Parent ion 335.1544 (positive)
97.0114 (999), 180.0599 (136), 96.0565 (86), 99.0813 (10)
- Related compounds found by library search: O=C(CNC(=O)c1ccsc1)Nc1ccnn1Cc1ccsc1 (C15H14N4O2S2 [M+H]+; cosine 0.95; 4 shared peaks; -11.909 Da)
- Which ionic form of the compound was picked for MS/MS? [M+H]+
- What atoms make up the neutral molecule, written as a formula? C16H22N4O2S
- Functional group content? amide; thiophene; pyrazole
- Give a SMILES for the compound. CC(C)(C)CC(=O)NCC(=O)Nc1ccnn1Cc1ccsc1
- MS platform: Bruker timsTOF Pro 2
- CE: 40 eV
- Collision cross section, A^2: 182.4
